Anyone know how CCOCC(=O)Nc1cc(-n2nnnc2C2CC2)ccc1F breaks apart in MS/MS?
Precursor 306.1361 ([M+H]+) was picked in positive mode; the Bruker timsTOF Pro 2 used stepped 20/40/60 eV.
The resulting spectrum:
| m/z | rel. int. | ion |
|---|---|---|
| 95.0295 | 158 | C6H4F+ |
| 97.0109 | 265 |  |
| 98.0404 | 133 |  |
| 110.0407 | 211 | C6H5FN+ |
| 122.0403 | 241 | C7H5FN+ |
| 125.0449 | 363 |  |
| 137.0514 | 129 |  |
| 150.0589 | 145 |  |
| 151.0549 | 157 |  |
| 175.0668 | 334 |  |
| 176.0720 | 297 | C10H10NO2+ |
| 189.0813 | 497 |  |
| 190.0797 | 239 |  |
| 191.0847 | 160 |  |
| 192.0937 | 599 |  |
| 204.0936 | 770 |  |
| 220.1249 | 249 |  |
| 232.0899 | 123 |  |
| 263.1194 | 999 |  |
| 306.1364 | 536 | C14H17FN5O2+ |
